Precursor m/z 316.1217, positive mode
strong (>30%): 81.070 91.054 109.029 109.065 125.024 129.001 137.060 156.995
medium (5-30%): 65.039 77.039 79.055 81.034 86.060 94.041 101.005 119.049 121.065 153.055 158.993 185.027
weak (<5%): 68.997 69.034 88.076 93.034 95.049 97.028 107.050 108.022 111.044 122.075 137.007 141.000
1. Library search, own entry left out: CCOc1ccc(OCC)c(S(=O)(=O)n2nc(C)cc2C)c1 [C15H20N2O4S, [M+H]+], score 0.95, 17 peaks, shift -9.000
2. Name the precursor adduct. [M+H]+
3. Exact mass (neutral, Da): 315.1140
4. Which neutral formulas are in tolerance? C10H17F4N5S (+1.1 ppm), C14H21NO5S (+1.2 ppm), C16H18N3O2P (+2.4 ppm), C7H19ClFN9S (-4.0 ppm), C14H18FNO6 (+8.3 ppm); 43 CHNOPSFCl formulas within 10 ppm
5. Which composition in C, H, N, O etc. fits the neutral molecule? C14H21NO5S
6. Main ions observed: 137.060 C8H9O2+; 119.049 C8H7O+; 109.065 C7H9O+; 91.054 C7H7+; 77.039 C6H5+
7. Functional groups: sulfonamide; benzene ring; morpholine
8. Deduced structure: C1CN(S(=O)(=O)c2cc(OCC)ccc2OCC)CCO1
9. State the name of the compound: 4-(2,5-diethoxybenzenesulfonyl)morpholine
10. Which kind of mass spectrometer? Bruker timsTOF Pro 2
11. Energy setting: 40 eV
12. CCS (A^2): 166.9
